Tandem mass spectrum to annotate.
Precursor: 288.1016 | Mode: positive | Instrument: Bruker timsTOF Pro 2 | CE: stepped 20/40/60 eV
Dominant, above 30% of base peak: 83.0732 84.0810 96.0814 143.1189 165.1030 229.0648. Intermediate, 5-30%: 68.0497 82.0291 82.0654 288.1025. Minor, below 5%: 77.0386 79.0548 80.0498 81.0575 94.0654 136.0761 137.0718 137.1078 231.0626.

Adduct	[M+H]+
Neutral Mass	287.0940
Precursor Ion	C11H18N3O4S+
Fragments	229.0648 C9H13N2O3S+; 143.1189 C7H15N2O+; 96.0814 C6H10N+; 84.0810 C5H10N+; 83.0732 C5H9N+
Diagnostic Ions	84.0810 = tetrahydropyridinium (piperidine type)
Formula	C11H17N3O4S
Rdbe	5
Groups	amide; sulfonamide; piperidine
Smiles	c1(CS(=O)(=O)N2CCCCC2C(=O)NC)ccon1
